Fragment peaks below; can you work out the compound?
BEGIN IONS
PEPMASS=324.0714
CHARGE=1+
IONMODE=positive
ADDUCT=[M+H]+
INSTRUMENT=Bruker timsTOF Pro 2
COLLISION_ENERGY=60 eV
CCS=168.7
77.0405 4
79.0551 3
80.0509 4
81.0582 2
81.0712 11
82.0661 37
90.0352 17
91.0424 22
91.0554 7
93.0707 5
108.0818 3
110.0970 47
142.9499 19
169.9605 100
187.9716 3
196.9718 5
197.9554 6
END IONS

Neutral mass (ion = [M+H]+): 324.0714 - 1.0073 = 323.0641 Da.
The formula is C14H18BrN3O (+2.5 ppm, RDBE 7).
Going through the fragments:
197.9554 C7H5BrNO+, loss of C7H14N2
169.9605 C6H5BrN+, loss of C8H14N2O
110.0970 C7H12N+, loss of C7H7BrN2O
93.0707 C7H9+, loss of C7H10BrN3O
91.0554 C7H7+, loss of C7H12BrN3O
91.0424 C6H5N+, loss of C8H14BrN2O
90.0352 C6H4N+, loss of C8H15BrN2O
82.0661 C5H8N+, loss of C9H11BrN2O
81.0712 C6H9+, loss of C8H10BrN3O
The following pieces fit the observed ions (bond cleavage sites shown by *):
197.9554 *C(=O)c1nc(C)ccc1Br
169.9605 *c1nc(C)ccc1Br
110.0970 *C12CCCC1NCC2
91.0424 *c1ccc(C)nc1*
The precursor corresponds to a C14H18BrN3O species with structure Cc1ccc(Br)c(C(=O)NC23CCCC2NCC3)n1.
